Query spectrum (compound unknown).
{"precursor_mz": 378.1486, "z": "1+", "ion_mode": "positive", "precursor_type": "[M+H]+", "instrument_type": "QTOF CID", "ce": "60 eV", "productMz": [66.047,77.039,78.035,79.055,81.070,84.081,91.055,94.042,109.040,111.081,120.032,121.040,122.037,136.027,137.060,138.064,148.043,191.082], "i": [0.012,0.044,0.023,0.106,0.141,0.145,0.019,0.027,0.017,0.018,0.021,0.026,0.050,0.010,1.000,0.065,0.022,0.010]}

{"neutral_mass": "377.1409", "precursor_ion": "C18H24N3O4S+", "fragments": "137.060 C8H9O2+; 84.081 C5H10N+; 81.070 C6H9+; 79.055 C6H7+; 77.039 C6H5+", "diagnostic_ions": "84.081 = tetrahydropyridinium (piperidine type)", "formula": "C18H23N3O4S", "rdbe": "9", "groups": "amide; sulfonamide; pyridine; piperidine; furan", "smiles": "CCc1oc(C(=O)Nc2ccc(S(=O)(=O)N3CCCCC3)cn2)cc1C"}
